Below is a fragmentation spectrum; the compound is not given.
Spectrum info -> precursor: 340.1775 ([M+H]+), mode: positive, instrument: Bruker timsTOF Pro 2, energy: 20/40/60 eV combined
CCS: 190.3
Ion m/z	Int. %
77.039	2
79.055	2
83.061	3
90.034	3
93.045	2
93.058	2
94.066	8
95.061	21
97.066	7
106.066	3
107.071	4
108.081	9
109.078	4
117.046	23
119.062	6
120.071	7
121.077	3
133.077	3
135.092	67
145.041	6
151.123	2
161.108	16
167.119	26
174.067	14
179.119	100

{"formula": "C18H21N5O2", "smiles": "Cc1nc(C(=O)NCC2CCCOC2c2cnn(C)c2)ccc1C#N", "name": "5-cyano-6-methyl-N-{[(2R,3S)-2-(1-methyl-1H-pyrazol-4-yl)oxan-3-yl]methyl}pyridine-2-carboxamide"}
